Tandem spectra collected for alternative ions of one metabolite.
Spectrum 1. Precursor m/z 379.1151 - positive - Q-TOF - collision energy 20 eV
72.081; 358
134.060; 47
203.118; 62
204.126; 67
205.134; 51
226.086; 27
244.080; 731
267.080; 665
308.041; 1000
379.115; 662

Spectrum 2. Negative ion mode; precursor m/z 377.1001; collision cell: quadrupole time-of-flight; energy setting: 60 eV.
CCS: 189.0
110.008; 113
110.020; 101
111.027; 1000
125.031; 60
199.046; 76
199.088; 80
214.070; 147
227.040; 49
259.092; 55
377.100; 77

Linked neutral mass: 378.1078 from 379.1151 as [M+H]+; 378.1074 from 377.1001 as [M-H]-
FORMULA: C18H22N2O3S2
FRAGMENTS: from the [M+H]+ precursor, 308.041 C14H14NO3S2+; 267.080 C12H15N2O3S+; 204.126 C12H16N2O+; 203.118 C12H15N2O+; 72.081 C4H10N+
SMILES: S(=O)(=O)(Nc1cccc(C)c1C(=O)N1CCCC1)c1ccc(CC)s1
